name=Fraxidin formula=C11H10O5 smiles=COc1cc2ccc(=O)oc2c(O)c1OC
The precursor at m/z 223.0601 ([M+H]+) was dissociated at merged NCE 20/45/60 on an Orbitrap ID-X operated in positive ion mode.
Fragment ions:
mz,intensity,formula
78.0462,11,
105.0334,4,
106.0412,4,
107.0491,12,
134.0363,7,C8H6O2+
162.0313,25,C9H6O3+
163.0390,4,C9H7O3+
179.0342,5,C9H7O4+
190.0262,12,C10H6O4+
207.0292,8,C10H7O5+
208.0370,7,C10H8O5+
223.0604,100,C11H11O5+
